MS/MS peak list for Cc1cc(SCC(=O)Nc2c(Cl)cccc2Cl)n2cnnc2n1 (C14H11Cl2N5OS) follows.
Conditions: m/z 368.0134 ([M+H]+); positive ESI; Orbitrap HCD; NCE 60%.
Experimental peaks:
    167.038 1.00 [C6H7N4S+]
    166.030 0.96 [C6H6N4S+]
    173.987 0.61 [C7H6Cl2N+]
    109.051 0.40
    122.058 0.31
    148.074 0.12
    179.038 0.10 [C7H7N4S+]
    139.018 0.08
    153.035 0.05
    138.010 0.05 [C7H5ClN+]
    139.005 0.03
    132.044 0.03 [C8H6NO+]
